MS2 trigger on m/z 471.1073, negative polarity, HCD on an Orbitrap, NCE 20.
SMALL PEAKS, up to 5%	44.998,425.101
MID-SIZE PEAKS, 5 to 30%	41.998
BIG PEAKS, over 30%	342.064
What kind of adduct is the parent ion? [M+HCOO]-. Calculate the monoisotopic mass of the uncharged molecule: 426.1095. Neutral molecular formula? C21H19ClN4O4. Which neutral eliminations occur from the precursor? CH2O2 (formic acid from the adduct) to 425.101. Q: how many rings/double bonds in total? 14. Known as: Lenvatinib. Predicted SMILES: COc1cc2nccc(Oc3ccc(NC(=O)NC4CC4)c(Cl)c3)c2cc1C(N)=O.
